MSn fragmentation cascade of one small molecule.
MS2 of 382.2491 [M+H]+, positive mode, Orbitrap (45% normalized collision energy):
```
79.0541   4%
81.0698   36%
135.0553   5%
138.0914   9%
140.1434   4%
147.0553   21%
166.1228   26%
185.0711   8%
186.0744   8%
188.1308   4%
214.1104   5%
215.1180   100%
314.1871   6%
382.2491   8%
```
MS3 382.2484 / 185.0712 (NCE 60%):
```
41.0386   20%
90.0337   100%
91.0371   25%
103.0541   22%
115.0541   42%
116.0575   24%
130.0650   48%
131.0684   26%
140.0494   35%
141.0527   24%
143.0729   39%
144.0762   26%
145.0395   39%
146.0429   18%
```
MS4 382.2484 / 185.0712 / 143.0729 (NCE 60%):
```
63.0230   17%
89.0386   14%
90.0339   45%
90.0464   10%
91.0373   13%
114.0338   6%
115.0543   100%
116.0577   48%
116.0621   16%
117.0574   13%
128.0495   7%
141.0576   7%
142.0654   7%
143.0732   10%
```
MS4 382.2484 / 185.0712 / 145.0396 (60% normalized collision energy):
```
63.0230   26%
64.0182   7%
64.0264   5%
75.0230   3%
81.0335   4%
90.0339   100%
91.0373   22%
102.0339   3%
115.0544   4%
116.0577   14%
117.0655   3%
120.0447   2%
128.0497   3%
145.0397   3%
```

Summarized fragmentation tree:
C23H32N3O2+, minus C12H23NO gives C11H9N2O+, minus CNO gives C10H9N+
C23H32N3O2+, minus C12H23NO gives C11H9N2O+, minus C3H4 gives C8H5N2O+
Which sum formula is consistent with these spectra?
C23H31N3O2
Structure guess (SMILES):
CC1(C2CC2)CCN(C(=O)C(=O)Nc2ccc(N3CC4CCC3C4)cc2)CC1
